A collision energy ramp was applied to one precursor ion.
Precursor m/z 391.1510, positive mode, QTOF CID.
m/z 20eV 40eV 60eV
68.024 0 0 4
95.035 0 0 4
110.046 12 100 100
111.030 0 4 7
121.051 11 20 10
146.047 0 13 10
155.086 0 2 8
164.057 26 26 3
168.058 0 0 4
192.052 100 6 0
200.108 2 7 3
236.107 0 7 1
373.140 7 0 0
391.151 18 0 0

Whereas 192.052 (C7H6N5O2+) is the most intense fragment under gentle conditions, 110.046 (C3H4N5+) prevails under harsh ones.
1. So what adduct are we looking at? [M+H]+
2. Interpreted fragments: 192.052 C7H6N5O2+, 164.057 C6H6N5O+, 146.047 C6H4N5+, 110.046 C3H4N5+
3. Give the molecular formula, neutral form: C20H18N6O3
4. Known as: N-[3-(3-methylphenoxy)phenyl]-3-[3-(4H-1,2,4-triazol-3-yl)-1,2,4-oxadiazol-5-yl]propanamide
5. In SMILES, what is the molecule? Cc1cccc(Oc2cccc(NC(=O)CCc3nc(-c4nnc[nH]4)no3)c2)c1
